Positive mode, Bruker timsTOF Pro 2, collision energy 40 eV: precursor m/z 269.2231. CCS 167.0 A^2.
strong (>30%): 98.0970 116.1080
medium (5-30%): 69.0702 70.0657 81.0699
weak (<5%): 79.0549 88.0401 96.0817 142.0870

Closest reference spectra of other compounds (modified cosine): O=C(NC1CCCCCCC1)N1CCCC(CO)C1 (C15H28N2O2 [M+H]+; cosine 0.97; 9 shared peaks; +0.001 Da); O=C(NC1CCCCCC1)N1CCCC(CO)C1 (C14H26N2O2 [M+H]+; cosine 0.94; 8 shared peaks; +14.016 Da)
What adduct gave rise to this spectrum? [M+H]+
Based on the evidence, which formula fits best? C15H28N2O2
Major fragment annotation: 116.1080 C6H14NO+, 98.0970 C6H12N+, 81.0699 C6H9+, 70.0657 C4H8N+, 69.0702 C5H9+
Structure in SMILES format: CC1CCCC(NC(=O)N2CCCC(CO)C2)C1C
Which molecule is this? N-(2,3-dimethylcyclohexyl)-3-(hydroxymethyl)piperidine-1-carboxamide
